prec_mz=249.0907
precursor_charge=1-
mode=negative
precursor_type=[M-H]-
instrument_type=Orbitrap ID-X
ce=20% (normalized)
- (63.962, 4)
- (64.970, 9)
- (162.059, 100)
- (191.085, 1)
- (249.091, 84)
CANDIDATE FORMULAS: C12H15ClN4 (-2.2 ppm), C9H18N2O4S (-3.0 ppm), C10H19O5P (+3.9 ppm); 10 CHNOPSFCl formulas within 5 ppm
FORMULA: C9H18N2O4S
SMILES: CC1CCCCN1S(=O)(=O)N(C)CC(=O)O
